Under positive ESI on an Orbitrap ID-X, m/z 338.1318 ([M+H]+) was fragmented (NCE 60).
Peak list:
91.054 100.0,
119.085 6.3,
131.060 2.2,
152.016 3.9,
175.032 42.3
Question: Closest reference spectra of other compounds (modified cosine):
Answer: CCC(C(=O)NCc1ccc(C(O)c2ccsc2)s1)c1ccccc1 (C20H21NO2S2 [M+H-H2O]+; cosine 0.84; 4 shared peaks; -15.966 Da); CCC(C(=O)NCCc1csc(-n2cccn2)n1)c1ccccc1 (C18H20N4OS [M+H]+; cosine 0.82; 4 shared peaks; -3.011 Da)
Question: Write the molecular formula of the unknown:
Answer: C19H19N3OS
Question: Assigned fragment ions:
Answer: 175.032 C9H7N2S+; 119.085 C9H11+; 91.054 C7H7+
Question: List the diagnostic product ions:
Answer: 91.054 = benzyl/tropylium
Question: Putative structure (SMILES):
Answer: CCC(C(=O)NCc1nccnc1-c1cccs1)c1ccccc1
